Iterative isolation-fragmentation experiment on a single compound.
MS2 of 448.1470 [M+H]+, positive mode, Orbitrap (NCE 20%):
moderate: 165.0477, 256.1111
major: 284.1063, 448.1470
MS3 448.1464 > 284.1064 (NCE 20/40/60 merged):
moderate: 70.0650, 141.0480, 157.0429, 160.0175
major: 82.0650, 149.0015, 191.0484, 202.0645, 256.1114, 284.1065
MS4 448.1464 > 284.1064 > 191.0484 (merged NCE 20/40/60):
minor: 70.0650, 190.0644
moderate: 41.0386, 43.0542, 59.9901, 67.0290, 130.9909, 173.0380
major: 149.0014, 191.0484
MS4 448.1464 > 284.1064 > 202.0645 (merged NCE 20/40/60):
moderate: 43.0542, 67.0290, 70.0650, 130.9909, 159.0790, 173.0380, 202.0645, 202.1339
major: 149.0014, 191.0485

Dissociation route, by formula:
C20H26N5O3S2+ -(C8H8N2S)-> C12H18N3O3S+ -(C6H7N)-> C6H11N2O3S+
C20H26N5O3S2+ -(C8H8N2S)-> C12H18N3O3S+ -(C5H6O)-> C7H12N3O2S+
Which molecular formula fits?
C20H25N5O3S2
Identified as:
N-(6-METHYL-1,3-BENZOTHIAZOL-2-YL)-1-{[1-(PROPAN-2-YL)-1H-IMIDAZOL-4-YL]SULFONYL}PIPERIDINE-4-CARBOXAMIDE
Which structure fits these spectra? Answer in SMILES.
Cc1ccc2nc(NC(=O)C3CCN(S(=O)(=O)c4cn(C(C)C)cn4)CC3)sc2c1
